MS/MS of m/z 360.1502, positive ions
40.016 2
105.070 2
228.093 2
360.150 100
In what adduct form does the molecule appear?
[M+H]+
Formula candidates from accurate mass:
C12H25NO11 (+0.5 ppm), C22H18FN3O (-1.3 ppm), C16H26ClN3O2S (-1.4 ppm), C13H24ClF2N3O4 (+1.6 ppm), C17H27ClNO3P (+3.4 ppm); 35 CHNOPSFCl formulas within 5 ppm
Which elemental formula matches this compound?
C22H18FN3O
Assigned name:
N-[2-(4-fluorophenyl)imidazo[1,2-a]pyridin-3-yl]-3-phenylpropanamide
Output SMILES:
O=C(CCc1ccccc1)Nc1c(-c2ccc(F)cc2)nc2ccccn12
Which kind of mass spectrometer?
Orbitrap ID-X
Energy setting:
20% (normalized)
